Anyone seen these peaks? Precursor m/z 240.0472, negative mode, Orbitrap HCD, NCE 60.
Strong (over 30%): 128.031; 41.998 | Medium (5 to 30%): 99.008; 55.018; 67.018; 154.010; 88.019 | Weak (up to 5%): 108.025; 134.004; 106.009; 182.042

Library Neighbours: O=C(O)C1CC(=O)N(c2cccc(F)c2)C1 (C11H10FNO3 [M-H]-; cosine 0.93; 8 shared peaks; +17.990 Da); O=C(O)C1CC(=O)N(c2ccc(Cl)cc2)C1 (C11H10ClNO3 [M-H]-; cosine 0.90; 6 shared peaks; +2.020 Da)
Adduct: [M-H]-
Candidate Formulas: C9H11F4NS (-1.5 ppm), C5H10F2N5O2P (+1.9 ppm), C14H8FNO2 (+2.4 ppm), C11H9F2NO3 (-2.4 ppm), C6H15N3O3S2 (-4.2 ppm); 10 CHNOPSFCl formulas within 5 ppm
Formula: C11H9F2NO3
Precursor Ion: C11H8F2NO3-
Diagnostic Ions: 41.998 = cyanate
Rdbe: 7
Smiles: O=C(O)C1CC(=O)N(c2ccc(F)c(F)c2)C1
